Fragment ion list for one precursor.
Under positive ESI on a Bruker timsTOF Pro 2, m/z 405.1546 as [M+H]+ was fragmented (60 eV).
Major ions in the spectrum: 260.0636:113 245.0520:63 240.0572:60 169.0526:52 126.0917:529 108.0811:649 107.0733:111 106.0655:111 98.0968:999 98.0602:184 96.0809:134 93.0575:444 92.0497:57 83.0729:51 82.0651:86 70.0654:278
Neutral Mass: 404.1460
Precursor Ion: C20H20F3N4O2+
Fragments: 98.0968 C6H12N+; 96.0809 C6H10N+; 70.0654 C4H8N+
Formula: C20H19F3N4O2
Groups: tertiary amine; benzene ring; pyridine; piperidine; trifluoromethyl
Smiles: O(c1ccc(-c2noc(C3CCN(C)CC3)n2)cn1)c1ccccc1C(F)(F)F
